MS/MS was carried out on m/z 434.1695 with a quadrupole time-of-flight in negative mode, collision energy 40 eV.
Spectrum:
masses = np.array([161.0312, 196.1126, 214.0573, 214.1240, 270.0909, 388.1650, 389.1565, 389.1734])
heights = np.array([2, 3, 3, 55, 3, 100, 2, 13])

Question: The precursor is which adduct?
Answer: [M+HCOO]-
Question: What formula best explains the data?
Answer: C21H22F3N3O
Question: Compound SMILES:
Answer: O=C(NC1CCN(c2ccc(C(F)(F)F)cn2)CC1)c1ccc2c(c1)CCC2
Question: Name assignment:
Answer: N-{1-[5-(trifluoromethyl)pyridin-2-yl]piperidin-4-yl}-2,3-dihydro-1H-indene-5-carboxamide
